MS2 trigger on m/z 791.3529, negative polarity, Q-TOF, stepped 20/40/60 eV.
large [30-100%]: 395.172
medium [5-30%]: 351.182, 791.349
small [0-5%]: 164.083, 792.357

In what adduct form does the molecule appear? [2M-H]-
Neutral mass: 396.1798
What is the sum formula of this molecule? C21H24N4O4
For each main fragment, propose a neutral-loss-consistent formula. 395.172 C21H23N4O4-, 351.182 C20H23N4O2-
Notes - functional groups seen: carboxylic acid; amide; benzene ring; piperidine; pyrazole
Give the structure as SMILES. O=C(Nc1cccc(C(=O)N2CCCCC2C(=O)O)c1)c1n[nH]c2c1CCCC2
